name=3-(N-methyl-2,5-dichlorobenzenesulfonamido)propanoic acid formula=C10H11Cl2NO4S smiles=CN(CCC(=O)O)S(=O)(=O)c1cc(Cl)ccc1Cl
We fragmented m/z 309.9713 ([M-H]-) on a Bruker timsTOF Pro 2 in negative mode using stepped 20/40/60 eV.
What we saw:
173.988 14
237.950 100
237.987 6
CCS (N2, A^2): 177.4
